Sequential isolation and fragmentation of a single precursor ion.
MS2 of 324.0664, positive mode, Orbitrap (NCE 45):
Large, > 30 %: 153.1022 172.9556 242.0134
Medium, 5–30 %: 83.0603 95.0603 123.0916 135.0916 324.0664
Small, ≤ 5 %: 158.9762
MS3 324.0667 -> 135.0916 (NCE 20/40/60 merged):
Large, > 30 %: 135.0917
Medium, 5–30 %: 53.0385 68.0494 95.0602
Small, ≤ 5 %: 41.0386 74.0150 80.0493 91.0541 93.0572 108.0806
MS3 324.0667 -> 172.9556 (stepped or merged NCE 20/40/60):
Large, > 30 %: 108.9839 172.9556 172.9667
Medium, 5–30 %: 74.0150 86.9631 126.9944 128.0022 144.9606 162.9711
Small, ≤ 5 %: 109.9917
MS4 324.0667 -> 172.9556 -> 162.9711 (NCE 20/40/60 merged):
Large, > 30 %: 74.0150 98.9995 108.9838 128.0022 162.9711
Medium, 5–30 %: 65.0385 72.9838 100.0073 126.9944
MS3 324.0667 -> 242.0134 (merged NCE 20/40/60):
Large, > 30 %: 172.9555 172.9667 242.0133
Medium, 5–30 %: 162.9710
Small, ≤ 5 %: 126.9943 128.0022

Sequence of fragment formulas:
C15H16Cl2N3O+ -(C7H5Cl2NO)-> C8H11N2+
C15H16Cl2N3O+ -(C8H13N3)-> C7H3Cl2O+
C15H16Cl2N3O+ -(C4H6N2)-> C11H10Cl2NO+
{"adduct": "[M+H]+", "formula": "C15H15Cl2N3O", "smiles": "Cc1cnn(CC2CN(C(=O)c3cc(Cl)cc(Cl)c3)C2)c1"}
